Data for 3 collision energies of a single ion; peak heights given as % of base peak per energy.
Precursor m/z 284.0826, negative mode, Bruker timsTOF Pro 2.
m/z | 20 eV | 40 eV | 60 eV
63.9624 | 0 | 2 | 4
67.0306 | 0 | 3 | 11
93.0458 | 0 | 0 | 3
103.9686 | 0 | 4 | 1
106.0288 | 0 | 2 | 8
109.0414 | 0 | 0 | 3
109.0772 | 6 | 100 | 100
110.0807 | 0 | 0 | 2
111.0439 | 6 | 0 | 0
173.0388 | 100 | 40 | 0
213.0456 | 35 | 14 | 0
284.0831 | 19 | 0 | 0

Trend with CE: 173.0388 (C6H9N2O2S-) dominant early, 109.0772 (C6H9N2-) dominant late.
ADDUCT	[M-H]-
FRAGMENTS	173.0388 C6H9N2O2S-, 109.0772 C6H9N2-, 67.0306 C3H3N2-
FORMULA	C10H15N5O3S
SMILES	CCc1nc(NS(=O)(=O)c2cn(C(C)C)cn2)no1
NAME	N-(5-ethyl-1,2,4-oxadiazol-3-yl)-1-(propan-2-yl)-1H-imidazole-4-sulfonamide
